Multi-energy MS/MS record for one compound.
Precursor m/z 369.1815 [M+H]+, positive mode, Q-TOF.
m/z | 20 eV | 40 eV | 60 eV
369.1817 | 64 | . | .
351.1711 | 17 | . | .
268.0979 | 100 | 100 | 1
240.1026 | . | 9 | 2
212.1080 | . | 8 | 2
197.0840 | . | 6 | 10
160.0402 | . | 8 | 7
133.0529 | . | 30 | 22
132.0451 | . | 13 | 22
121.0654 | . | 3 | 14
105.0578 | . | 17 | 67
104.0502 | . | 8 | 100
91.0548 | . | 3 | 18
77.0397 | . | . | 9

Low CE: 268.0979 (C16H14NO3+) most intense. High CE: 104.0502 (C7H6N+) most intense.
Q: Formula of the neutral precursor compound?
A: C21H24N2O4
Q: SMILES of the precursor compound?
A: Cc1cccc(OCC(=O)Nc2cccc(C(=O)N3CCCC(O)C3)c2)c1
